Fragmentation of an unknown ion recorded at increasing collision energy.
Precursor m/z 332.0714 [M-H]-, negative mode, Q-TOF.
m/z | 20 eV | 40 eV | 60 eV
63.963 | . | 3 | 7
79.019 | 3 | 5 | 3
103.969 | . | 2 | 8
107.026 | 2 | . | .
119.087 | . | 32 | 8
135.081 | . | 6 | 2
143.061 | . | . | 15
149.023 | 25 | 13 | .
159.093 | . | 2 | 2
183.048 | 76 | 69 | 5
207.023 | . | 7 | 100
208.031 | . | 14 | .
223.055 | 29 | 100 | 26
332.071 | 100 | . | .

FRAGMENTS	183.048 C9H11O2S-, 119.087 C9H11-
FORMULA	C15H15N3O4S
SMILES	CC(C)c1ccc(S(=O)(=O)Nc2nnc(-c3ccco3)o2)cc1
